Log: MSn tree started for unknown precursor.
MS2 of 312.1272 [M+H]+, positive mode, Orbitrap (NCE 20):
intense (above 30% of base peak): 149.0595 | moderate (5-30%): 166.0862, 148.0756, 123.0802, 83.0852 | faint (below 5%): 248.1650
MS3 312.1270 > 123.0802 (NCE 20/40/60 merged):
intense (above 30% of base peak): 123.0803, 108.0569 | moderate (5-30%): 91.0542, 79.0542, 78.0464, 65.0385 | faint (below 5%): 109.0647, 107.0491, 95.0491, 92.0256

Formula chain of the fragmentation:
C15H22NO4S+ -(C7H11NO3S)-> C8H11O+
{"formula": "C15H21NO4S", "smiles": "COc1ccc(C(=O)NS(=O)(=O)C2CCCCC2)c(C)c1"}
